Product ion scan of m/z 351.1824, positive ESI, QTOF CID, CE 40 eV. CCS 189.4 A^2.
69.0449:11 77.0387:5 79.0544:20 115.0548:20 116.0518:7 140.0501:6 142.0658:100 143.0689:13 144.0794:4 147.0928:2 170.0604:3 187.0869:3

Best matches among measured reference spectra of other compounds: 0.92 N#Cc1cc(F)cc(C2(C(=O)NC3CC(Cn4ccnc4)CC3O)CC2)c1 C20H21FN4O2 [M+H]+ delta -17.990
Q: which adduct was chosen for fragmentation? [M+H]+
Monoisotopic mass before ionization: 350.1743
Candidate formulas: C20H22N4O2 (+2.4 ppm), C12H26F4N4OS (-3.5 ppm), C20H30OS2 (+3.8 ppm), C12H27ClN8S (-4.8 ppm); 45 CHNOPSFCl formulas within 10 ppm
Molecular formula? C20H22N4O2
Present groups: amide; alcohol; nitrile; benzene ring; pyrazole
Give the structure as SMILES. N#Cc1cccc(C2(C(=O)NC3CC(Cn4cccn4)CC3O)CC2)c1
